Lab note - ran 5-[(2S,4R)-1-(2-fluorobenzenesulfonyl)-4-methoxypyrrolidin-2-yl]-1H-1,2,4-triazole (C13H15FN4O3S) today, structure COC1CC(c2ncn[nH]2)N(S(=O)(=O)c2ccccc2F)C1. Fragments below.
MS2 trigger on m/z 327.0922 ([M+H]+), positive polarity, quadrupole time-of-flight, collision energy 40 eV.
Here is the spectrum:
ProductMz|INTENSITY [%]
70.041|5
73.053|14
81.045|4
88.040|4
95.030|45
96.056|6
108.056|12
111.025|13
115.002|10
119.048|94
120.056|55
123.036|9
135.066|24
136.070|16
142.997|89
151.062|5
158.992|100
175.023|23
226.034|29
258.060|10
